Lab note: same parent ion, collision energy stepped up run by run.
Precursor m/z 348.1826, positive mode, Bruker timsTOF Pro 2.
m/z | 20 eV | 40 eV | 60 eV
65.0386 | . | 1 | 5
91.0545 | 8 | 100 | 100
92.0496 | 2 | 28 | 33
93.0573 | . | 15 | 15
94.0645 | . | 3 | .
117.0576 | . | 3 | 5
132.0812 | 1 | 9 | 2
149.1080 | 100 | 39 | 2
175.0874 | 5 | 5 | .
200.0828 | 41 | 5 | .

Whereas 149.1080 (C9H13N2+) is the most intense fragment under gentle conditions, 91.0545 (C7H7+) prevails under harsh ones.
Adduct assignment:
[M+H]+
What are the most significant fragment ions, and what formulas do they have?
200.0828 C11H10N3O+; 149.1080 C9H13N2+; 93.0573 C6H7N+; 92.0496 C6H6N+; 91.0545 C7H7+
Molecular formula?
C20H21N5O
SMILES:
O=C(Nc1ccn(Cc2ccccc2)n1)N(Cc1ccccn1)C1CC1
